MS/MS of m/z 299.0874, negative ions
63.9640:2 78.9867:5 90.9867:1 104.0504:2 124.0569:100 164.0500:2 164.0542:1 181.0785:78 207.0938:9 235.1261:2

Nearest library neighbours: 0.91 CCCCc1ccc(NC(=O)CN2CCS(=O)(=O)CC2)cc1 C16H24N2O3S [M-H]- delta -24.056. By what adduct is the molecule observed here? [M-H]-. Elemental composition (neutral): C13H17FN2O3S. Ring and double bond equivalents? 6. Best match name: 2-(1,1-dioxo-1lambda6-thiomorpholin-4-yl)-N-(3-fluoro-4-methylphenyl)acetamide. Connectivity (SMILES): Cc1ccc(NC(=O)CN2CCS(=O)(=O)CC2)cc1F. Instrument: Bruker timsTOF Pro 2. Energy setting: 40 eV. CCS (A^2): 169.3.
